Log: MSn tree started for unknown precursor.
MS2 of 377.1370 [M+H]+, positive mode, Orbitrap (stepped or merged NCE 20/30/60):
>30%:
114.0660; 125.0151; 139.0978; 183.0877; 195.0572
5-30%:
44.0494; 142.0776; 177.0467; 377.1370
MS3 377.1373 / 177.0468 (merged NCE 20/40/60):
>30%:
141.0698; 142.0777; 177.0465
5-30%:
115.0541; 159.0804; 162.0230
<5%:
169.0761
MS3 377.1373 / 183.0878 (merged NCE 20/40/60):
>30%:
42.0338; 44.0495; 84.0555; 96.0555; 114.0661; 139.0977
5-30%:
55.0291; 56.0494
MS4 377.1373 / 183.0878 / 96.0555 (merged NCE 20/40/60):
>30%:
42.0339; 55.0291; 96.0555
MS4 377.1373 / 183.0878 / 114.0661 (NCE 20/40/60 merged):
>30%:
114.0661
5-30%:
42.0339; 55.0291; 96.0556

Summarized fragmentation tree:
C18H22ClN4O3+, minus C7H12N4O3 gives C11H10Cl+
C18H22ClN4O3+, minus C11H11ClO gives C7H11N4O2+, minus C3H5NO2 gives C4H6N3+
{"formula": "C18H21ClN4O3", "smiles": "c1cc(Cl)ccc1CC(C)CC(=O)N1Cc2nnc(C)n2CC1C(=O)O"}
